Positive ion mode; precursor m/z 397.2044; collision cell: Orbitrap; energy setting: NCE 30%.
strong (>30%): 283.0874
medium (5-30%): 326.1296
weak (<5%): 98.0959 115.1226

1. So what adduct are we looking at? [M+H]+
2. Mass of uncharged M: 396.1970
3. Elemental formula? C21H32O5S
